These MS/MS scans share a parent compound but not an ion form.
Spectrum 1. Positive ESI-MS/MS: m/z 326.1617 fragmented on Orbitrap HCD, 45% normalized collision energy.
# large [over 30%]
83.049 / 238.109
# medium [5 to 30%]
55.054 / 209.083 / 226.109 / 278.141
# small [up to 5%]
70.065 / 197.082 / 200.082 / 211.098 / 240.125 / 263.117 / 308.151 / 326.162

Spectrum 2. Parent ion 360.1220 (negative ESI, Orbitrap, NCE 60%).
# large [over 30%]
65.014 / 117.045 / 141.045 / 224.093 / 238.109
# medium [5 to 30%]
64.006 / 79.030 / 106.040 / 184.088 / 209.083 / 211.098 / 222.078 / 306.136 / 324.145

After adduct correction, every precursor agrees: 325.1544 from 326.1617 as [M+H]+; 325.1526 from 360.1220 as [M+Cl]-.
Formula: C17H19N5O2
Fragments: from the [M+H]+ precursor, 278.141 C16H16N5+, 238.109 C13H12N5+, 209.083 C12H9N4+, 83.049 C5H7O+, 55.054 C4H7+
Smiles: Cc1nc(NCC2(O)CCOC2)c2cnn(-c3ccccc3)c2n1
